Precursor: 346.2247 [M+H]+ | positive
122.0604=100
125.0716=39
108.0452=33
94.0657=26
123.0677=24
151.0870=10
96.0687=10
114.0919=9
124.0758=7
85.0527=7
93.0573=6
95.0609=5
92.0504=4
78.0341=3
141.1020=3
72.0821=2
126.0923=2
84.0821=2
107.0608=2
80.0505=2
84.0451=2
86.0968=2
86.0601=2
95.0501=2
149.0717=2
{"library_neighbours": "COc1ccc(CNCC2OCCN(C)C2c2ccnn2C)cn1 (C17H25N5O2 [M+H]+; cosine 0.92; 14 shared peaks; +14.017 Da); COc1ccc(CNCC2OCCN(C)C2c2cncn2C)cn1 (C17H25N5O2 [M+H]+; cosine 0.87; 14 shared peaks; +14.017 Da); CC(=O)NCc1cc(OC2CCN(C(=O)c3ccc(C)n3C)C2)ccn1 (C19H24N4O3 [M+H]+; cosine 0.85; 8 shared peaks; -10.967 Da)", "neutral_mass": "345.2165", "candidate_formulas": "C18H27N5O2 (+2.7 ppm), C15H31ClF3N3 (+4.5 ppm), C23H27N3 (-8.9 ppm); 18 CHNOPSFCl formulas within 10 ppm", "formula": "C18H27N5O2", "precursor_ion": "C18H28N5O2+", "fragments": "151.0870 C8H11N2O+; 125.0716 C6H9N2O+; 124.0758 C7H10NO+; 122.0604 C7H8NO+; 114.0919 C6H12NO+; 108.0452 C6H6NO+; 96.0687 C5H8N2+; 94.0657 C6H8N+", "groups": "methoxy, secondary amine, tertiary amine, pyridine, morpholine, pyrazole", "smiles": "CCN1CCOC(CNCc2ccc(OC)nc2)C1c1ccnn1C", "instrument": "Bruker timsTOF Pro 2", "collision_energy": "60 eV", "ccs": "180.8"}
